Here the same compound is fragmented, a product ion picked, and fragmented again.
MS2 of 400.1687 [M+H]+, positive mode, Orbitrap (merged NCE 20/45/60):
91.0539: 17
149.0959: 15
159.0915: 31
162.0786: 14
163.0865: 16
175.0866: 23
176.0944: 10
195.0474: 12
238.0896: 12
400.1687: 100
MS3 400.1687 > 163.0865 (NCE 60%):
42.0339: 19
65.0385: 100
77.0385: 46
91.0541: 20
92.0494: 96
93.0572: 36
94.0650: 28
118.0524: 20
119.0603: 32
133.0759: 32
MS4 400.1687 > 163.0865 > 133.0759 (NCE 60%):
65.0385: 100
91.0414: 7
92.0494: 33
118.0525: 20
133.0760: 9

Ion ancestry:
C21H26N3O3S+ -(C12H15NO2S)-> C9H11N2O+ -(CH2O)-> C8H9N2+
1. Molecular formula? C21H25N3O3S
2. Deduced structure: Cc1nn(CCNS(=O)(=O)c2ccc3c(c2)CCCC3)c(C)c1-c1ccco1
